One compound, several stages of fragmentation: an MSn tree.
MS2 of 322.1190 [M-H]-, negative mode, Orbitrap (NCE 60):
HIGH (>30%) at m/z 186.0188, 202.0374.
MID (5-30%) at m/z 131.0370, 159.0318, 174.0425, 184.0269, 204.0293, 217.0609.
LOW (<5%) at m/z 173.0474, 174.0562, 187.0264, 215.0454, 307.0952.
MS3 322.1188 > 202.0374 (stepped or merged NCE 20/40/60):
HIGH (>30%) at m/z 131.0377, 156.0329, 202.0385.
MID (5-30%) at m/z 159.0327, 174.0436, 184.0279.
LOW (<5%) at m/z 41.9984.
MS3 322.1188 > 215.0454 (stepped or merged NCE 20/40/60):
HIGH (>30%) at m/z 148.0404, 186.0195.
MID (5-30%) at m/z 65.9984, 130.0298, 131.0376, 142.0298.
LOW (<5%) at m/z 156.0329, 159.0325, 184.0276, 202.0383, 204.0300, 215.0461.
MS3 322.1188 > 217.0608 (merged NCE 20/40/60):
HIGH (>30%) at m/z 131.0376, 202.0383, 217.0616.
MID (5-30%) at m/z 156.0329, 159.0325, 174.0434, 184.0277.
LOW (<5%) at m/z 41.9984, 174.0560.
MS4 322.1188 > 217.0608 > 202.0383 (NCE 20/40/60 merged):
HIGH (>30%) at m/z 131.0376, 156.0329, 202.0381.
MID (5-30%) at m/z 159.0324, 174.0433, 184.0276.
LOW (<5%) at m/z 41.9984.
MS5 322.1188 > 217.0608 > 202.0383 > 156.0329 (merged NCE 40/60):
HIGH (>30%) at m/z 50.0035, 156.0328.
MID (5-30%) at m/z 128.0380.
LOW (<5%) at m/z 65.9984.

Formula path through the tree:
C18H16N3O3- -(C8H10N)-> C10H6N2O3-
C18H16N3O3- -(C7H9N)-> C11H7N2O3-
C18H16N3O3- -(C7H7N)-> C11H9N2O3- -(CH3)-> C10H6N2O3- -(CH2O2)-> C9H4N2O-
Formula: C18H17N3O3. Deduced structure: C(Cc1ccccn1)NC(=O)c1c[nH]c2cc(OC)ccc2c1=O.
